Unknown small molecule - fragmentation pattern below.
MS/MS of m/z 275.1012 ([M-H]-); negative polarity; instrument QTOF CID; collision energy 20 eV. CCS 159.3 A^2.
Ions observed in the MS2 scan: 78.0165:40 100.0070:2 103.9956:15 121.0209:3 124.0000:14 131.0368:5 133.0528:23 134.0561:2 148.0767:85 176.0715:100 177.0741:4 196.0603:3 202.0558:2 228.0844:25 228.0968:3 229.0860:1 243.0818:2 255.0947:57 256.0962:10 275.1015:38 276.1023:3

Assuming [M-H]-, what neutral mass results? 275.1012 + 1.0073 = 276.1085 Da.
Got 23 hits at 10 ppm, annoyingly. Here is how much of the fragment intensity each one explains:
C12H15F3N2O2 -0.3 ppm, 96%
C7H16ClF3N6 +2.8 ppm, 85%
C7H18F2N4O3S +6.2 ppm, 90%
C12H18F2N2OS -8.4 ppm, 71%
best_formula=C12H15F3N2O2 ppm_error=-0.3 rdbe=5
Peak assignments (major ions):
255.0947 C12H13F2N2O2-, loss of hydrogen fluoride (FH)
228.0844 C11H12F2NO2-, loss of CH2FN
176.0715 C10H10NO2-, loss of C2H4F3N
148.0767 C9H10NO-, loss of C3H4F3NO
133.0528 C8H7NO-, loss of C4H7F3NO
103.9956 C3F2NO-, loss of C9H14FNO
78.0165 C2H2F2N-, loss of C10H12FNO2
Candidate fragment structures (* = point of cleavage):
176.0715 *C(=O)NCc1ccccc1COC
148.0767 *NCc1ccccc1COC
133.0528 *C(=O)NCc1ccccc1*
Final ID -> COCc1ccccc1CNC(=O)NCC(F)(F)F | C12H15F3N2O2
Remember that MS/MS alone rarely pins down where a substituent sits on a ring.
